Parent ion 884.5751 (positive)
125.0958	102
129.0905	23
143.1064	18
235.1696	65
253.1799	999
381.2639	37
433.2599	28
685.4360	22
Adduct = [M+NH4]+
Formula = C47H78O14
Fragments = 253.1799 C15H25O3+, 235.1696 C15H23O2+, 125.0958 C8H13O+
Class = Fatty acids and conjugates
Smiles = COC1CCC(OC2CC(C3(C)CCC4(CC(O)C(C)C(C(C)C=C(C)C(=O)C(C)CC(C)C(=O)O)O4)O3)OC3(OC(C4OC(O)(CO)C(C)CC4C)CC3C)C2C)OC1C
Name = Dianemycin
Main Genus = Streptomyces
Instrument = Orbitrap ID-X
Collision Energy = 15% (normalized)
